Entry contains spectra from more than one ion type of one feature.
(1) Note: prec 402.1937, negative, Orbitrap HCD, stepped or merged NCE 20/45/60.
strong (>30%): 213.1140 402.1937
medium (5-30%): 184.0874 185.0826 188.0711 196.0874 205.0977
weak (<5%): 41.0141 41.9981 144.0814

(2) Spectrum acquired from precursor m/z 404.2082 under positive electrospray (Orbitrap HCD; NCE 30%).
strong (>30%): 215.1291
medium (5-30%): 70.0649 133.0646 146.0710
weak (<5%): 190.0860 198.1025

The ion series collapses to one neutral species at 403.2010 from 402.1937 as [M-H]-; 403.2009 from 404.2082 as [M+H]+.
Identify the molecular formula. C23H25N5O2
Annotated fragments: from the [M-H]- precursor, 213.1140 C12H13N4-; 196.0874 C12H10N3-; 188.0711 C11H10NO2-; 185.0826 C10H9N4-; 184.0874 C11H10N3-
Any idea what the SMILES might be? Cc1cc(C)cc(C(=O)NCC(=O)N2CCCC2c2nc(-c3ccccc3)n[nH]2)c1
Give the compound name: 3,5-dimethyl-N-{2-oxo-2-[2-(3-phenyl-1H-1,2,4-triazol-5-yl)pyrrolidin-1-yl]ethyl}benzamide
